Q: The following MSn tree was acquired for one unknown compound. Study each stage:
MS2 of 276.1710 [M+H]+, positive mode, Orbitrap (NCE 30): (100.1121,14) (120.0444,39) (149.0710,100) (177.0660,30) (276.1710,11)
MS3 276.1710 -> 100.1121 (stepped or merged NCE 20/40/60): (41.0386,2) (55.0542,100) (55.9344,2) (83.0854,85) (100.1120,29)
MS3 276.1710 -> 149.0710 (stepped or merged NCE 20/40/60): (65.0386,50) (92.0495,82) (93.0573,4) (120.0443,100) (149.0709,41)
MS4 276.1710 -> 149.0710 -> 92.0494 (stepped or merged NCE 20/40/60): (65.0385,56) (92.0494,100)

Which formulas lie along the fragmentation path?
C15H22N3O2+ -(C9H8N2O2)-> C6H14N+
C15H22N3O2+ -(C7H13NO)-> C8H9N2O+ -(C2H3NO)-> C6H6N+
- Predicted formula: C15H21N3O2
- Compound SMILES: Cc1ncccc1C(=O)NCC(=O)NC1CCCCC1
